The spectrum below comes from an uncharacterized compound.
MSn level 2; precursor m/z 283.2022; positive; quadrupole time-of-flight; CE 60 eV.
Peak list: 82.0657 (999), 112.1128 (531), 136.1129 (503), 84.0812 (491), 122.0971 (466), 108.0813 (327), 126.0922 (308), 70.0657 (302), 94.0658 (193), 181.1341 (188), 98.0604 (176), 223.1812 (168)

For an [M+H]+ ion, the uncharged species has mass 283.2022 - 1.0073 = 282.1949 Da.
Accurate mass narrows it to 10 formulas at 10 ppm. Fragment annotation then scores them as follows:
C8H26N8OS -0.4 ppm, 28%
C15H26N2O3 +2.1 ppm, 100%
C9H27N6O2P +5.7 ppm, 36%
C13H23FN6 -6.7 ppm, 90%
C8H23FN8O2 +7.5 ppm, 47%
No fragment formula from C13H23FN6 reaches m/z 126.0922, yet C15H26N2O3 explains it as C7H12NO+.
The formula C15H26N2O3 best accounts for the observed fragments, at +2.1 ppm and RDBE 4.
With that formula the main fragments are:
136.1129 C9H14N+, loss of C6H13NO3
126.0922 C7H12NO+, loss of C8H15NO2
122.0971 C8H12N+, loss of C7H15NO3
112.1128 C7H14N+, loss of C8H13NO3
108.0813 C7H10N+, loss of C8H17NO3
94.0658 C6H8N+, loss of C9H19NO3
84.0812 C5H10N+, loss of C10H17NO3; tetrahydropyridinium (piperidine type)
82.0657 C5H8N+, loss of C10H19NO3
70.0657 C4H8N+, loss of C11H19NO3; pyrrolinium (proline/pyrrolidine immonium)
Interpreted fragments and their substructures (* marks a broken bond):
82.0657 *N1CCCC1(*)C
70.0657 *CN(*)C(C)C
Final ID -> COC(=O)C1(C)CCCN1C1CCCN(C(C)C)C1=O | C15H26N2O3
